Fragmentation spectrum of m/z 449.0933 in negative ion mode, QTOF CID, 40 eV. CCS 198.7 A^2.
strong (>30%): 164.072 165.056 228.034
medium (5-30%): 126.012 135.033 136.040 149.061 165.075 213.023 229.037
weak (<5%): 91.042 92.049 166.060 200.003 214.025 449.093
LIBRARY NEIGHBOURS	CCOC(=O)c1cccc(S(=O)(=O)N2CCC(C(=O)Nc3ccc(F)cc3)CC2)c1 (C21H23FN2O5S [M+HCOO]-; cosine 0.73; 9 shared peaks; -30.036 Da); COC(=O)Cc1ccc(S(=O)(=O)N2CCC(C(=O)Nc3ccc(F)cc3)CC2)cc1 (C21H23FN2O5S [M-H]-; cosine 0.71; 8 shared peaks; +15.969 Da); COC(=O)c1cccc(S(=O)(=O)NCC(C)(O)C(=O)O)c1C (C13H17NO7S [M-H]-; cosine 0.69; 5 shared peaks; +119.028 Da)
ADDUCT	[M-H]-
NEUTRAL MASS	450.1016
FORMULA	C21H23ClN2O5S
RDBE	11
SMILES	c1cc(Cl)ccc1NC(=O)C1CCN(S(=O)(=O)c2ccc(C(=O)OCC)cc2)CC1
NAME	ethyl 4-({4-[(4-chlorophenyl)carbamoyl]piperidin-1-yl}sulfonyl)benzoate
